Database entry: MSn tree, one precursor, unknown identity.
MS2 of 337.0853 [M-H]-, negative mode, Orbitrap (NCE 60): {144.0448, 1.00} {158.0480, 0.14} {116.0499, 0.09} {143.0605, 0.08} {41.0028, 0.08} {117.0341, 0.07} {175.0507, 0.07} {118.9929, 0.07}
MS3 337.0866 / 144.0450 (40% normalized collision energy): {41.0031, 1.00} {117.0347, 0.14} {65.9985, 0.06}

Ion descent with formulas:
C15H17N2O5S-, minus C6H11NO4S gives C9H6NO-
Question: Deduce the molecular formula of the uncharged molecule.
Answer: C15H18N2O5S
Question: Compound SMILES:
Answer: c1(-c2ncc(S(=O)(=O)NC(C(=O)OC)C(C)C)o2)ccccc1
